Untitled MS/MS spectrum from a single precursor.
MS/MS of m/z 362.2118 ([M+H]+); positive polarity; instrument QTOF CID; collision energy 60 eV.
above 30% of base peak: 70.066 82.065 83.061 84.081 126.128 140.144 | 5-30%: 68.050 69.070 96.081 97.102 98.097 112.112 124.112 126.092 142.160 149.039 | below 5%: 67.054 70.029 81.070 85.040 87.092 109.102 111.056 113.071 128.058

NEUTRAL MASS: 361.2035
PRECURSOR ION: C16H32N3O4S+
FRAGMENTS: 140.144 C9H18N+; 126.128 C8H16N+; 84.081 C5H10N+; 83.061 C4H7N2+; 82.065 C5H8N+
DIAGNOSTIC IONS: 84.081 = tetrahydropyridinium (piperidine type)
FORMULA: C16H31N3O4S
RDBE: 3
GROUPS: sulfonamide, carbamate, piperidine, piperazine
SMILES: CCOC(=O)N1CCN(S(=O)(=O)N2CCC(C(C)(C)C)CC2)CC1
